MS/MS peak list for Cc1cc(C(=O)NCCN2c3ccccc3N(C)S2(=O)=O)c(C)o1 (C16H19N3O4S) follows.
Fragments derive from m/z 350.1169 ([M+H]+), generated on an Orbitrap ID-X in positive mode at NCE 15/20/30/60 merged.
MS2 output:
{"Mz": [43.0177, 53.0383, 81.0331, 97.0643, 123.0436, 147.0912, 174.1023, 350.1164], "intensity": [6, 5, 13, 5, 100, 11, 2, 18]}
